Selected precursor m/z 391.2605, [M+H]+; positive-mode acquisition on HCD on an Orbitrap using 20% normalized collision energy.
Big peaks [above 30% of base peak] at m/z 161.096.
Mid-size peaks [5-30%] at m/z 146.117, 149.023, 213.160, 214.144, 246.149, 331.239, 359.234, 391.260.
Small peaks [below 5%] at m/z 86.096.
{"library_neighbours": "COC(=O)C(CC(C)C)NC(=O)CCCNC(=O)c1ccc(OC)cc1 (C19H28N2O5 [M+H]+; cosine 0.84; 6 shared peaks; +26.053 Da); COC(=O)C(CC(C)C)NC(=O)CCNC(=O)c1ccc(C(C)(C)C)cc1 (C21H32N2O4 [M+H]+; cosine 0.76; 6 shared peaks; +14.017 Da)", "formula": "C22H34N2O4", "smiles": "COC(=O)C(CC(C)C)NC(=O)CCCNC(=O)c1ccc(C(C)(C)C)cc1"}
